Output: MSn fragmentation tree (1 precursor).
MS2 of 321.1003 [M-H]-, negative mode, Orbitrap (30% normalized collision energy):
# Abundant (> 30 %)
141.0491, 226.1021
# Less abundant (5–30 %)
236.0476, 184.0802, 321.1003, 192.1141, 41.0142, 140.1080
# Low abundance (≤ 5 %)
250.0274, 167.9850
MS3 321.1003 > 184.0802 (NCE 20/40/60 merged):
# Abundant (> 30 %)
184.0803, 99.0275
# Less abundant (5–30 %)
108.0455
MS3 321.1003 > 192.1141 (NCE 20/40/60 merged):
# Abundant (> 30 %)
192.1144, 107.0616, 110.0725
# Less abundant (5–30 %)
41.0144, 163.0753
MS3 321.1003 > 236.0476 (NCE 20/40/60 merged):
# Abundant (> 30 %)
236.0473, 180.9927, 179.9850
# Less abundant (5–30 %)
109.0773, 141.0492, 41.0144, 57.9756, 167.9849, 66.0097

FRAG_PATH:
C12H16F3N4OS- -(C4H7NO)-> C8H9F3N3S-
Question: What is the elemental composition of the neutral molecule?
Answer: C12H17F3N4OS
Question: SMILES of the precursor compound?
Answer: CCCNC(=O)C1CCCN(c2nc(C(F)(F)F)ns2)C1
